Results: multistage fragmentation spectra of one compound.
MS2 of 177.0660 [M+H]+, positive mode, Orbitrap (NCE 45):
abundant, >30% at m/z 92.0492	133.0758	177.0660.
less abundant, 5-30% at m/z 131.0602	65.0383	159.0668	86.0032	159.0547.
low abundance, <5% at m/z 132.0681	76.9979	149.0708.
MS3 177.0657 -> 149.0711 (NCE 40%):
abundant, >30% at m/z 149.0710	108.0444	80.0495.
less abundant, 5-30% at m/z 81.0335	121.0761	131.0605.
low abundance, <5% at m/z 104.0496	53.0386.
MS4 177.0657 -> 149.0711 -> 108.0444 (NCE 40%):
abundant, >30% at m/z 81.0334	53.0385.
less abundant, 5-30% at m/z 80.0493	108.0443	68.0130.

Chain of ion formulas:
C9H9N2O2+ -(CO)-> C8H9N2O+ -(C2H3N)-> C6H6NO+
Q: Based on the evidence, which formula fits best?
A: C9H8N2O2
Q: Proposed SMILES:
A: Cc1nc2ccc(C(=O)O)cc2[nH]1
